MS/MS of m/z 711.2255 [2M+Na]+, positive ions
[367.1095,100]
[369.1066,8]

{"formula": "C18H20N2O3S", "precursor_ion": "C36H40N4NaO6S2+", "instrument": "Bruker timsTOF Pro 2", "collision_energy": "20 eV", "ccs": "260.4"}
